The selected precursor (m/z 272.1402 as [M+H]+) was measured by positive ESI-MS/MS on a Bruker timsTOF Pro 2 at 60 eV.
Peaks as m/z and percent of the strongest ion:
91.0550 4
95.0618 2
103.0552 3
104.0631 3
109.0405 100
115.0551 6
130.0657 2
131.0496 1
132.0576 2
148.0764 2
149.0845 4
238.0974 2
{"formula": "C15H17N3O2", "fragments": "149.0845 C9H11NO+, 115.0551 C9H7+, 109.0405 C5H5N2O+, 91.0550 C7H7+", "groups": "amide, methoxy, benzene ring, pyrazole", "smiles": "COc1ccc2c(c1NC(=O)c1cc(C)n[nH]1)CCC2"}
